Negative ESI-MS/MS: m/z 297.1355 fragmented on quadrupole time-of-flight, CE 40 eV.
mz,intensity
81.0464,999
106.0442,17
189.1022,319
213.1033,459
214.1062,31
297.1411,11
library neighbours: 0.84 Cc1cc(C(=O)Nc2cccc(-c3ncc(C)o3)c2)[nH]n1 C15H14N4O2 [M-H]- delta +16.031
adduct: [M-H]-
neutral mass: 298.1430
formula: C16H18N4O2
smiles: Cc1cc(C(=O)Nc2cccc(C(=O)N3CCCC3)c2)[nH]n1
